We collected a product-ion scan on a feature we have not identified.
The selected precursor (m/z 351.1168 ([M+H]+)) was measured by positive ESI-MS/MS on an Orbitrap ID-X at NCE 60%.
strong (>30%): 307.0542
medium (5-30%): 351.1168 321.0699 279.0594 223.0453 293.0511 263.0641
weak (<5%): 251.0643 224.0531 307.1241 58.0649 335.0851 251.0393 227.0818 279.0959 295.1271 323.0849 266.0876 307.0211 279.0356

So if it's [M+H]+, the molecule itself is 351.1168 - 1.0073 = 350.1095 Da.
Filtering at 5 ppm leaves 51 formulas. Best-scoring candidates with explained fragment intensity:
C11H20FN6O2PS +1.5 ppm, 97%
C20H18N2O2S +1.8 ppm, 97%
C12H14N8O5 +2.3 ppm, 96%
C10H16F2N8O2S +2.9 ppm, 97%
Fragments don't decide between C20H18N2O2S and C10H16F2N8O2S here. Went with C20H18N2O2S (+1.8 ppm, RDBE 13).
The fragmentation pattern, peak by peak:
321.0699 C18H13N2O2S+, loss of C2H6
307.0542 C17H11N2O2S+, loss of C3H8
279.0594 C16H11N2OS+, loss of C4H8O
263.0641 C16H11N2S+, loss of C4H8O2
251.0643 C15H11N2S+, loss of C5H8O2
Biosynthetic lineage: Shikimates and Phenylpropanoids; Coumarins; Simple coumarins
Hit: Coumarin 6, C20H18N2O2S, CCN(CC)c1ccc2cc(-c3nc4ccccc4s3)c(=O)oc2c1
